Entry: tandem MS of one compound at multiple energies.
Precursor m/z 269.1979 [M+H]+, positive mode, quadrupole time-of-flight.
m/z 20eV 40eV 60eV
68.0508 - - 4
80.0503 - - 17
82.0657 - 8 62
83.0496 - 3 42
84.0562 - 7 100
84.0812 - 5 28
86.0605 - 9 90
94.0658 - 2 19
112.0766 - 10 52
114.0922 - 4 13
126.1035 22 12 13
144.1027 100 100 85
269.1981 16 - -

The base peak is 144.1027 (C7H14NO2+) when the collision energy is low and 84.0562 (C3H6N3+) when it is high.
FRAGMENTS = 144.1027 C7H14NO2+; 126.1035 C6H12N3+; 114.0922 C6H12NO+; 112.0766 C6H10NO+; 94.0658 C6H8N+; 86.0605 C4H8NO+; 84.0812 C5H10N+; 84.0562 C3H6N3+
FORMULA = C13H24N4O2
SMILES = CCCn1c(C)nnc1CN1CC(OC)CC1CO
